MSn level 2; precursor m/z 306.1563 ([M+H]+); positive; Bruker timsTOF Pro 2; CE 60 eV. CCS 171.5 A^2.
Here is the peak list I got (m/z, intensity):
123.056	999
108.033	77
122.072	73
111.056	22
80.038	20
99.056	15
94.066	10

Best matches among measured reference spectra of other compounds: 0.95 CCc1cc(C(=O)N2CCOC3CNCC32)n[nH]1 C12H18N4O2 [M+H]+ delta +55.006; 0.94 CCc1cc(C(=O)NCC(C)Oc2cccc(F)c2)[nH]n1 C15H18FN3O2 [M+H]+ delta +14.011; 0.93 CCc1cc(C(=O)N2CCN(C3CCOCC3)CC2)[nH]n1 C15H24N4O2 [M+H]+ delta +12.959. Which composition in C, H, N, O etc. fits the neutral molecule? C14H19N5O3. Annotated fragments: 123.056 C6H7N2O+; 122.072 C6H8N3+. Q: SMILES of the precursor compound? CCc1cc(C(=O)NC2COCC2Oc2cnn(C)c2)[nH]n1. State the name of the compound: 3-ethyl-N-[(3S,4S)-4-[(1-methyl-1H-pyrazol-4-yl)oxy]oxolan-3-yl]-1H-pyrazole-5-carboxamide.
